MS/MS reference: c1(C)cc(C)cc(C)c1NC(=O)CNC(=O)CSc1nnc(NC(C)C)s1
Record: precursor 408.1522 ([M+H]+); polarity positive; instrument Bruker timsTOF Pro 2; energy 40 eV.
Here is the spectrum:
218.0227, 10 | 216.0268, 100 (C7H10N3OS2+) | 174.0161, 12 (C5H8N3S2+) | 140.0825, 57 | 136.1125, 6 (C9H14N+)
112.0871, 11 | 102.0375, 18 | 98.0352, 20
Ion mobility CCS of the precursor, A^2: 192.3
